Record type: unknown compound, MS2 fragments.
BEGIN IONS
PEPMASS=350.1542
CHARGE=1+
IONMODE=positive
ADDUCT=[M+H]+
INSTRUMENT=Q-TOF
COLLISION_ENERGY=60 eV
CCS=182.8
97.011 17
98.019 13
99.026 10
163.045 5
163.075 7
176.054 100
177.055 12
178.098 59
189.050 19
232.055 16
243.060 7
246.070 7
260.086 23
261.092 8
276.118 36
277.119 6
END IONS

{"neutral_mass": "349.1460", "precursor_ion": "C17H24N3O3S+", "fragments": "276.118 C14H18N3OS+, 260.086 C13H14N3OS+, 246.070 C12H12N3OS+, 243.060 C13H11N2OS+, 232.055 C11H10N3OS+, 163.045 C9H9NS+", "formula": "C17H23N3O3S", "groups": "ester; thiazole", "smiles": "CCOC(=O)C(C)(C)c1csc(-c2c(CC)c(CC)n[nH]c2=O)n1"}
